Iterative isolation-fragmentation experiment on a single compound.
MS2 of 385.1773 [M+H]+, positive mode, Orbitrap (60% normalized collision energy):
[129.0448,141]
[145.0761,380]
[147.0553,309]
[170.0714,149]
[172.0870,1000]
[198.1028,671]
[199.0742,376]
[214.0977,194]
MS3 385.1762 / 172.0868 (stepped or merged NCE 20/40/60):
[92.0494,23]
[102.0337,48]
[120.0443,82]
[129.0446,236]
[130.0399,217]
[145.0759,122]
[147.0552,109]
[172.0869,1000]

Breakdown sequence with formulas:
C22H21N6O+, minus C12H11N3O gives C10H10N3+
1. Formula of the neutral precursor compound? C22H20N6O
2. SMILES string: O=c1cc(N2CCN(c3cnc4ccccc4n3)CC2)c(-c2ccccc2)n[nH]1
